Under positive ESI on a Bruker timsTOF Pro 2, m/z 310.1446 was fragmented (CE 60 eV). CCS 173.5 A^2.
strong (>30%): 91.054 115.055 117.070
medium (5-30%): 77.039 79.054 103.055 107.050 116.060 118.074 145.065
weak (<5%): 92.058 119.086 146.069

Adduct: [M+H]+
Formula: C19H19NO3
Smiles: O=C(O)CC(NC(=O)c1cccc2c1CCC2)c1ccccc1
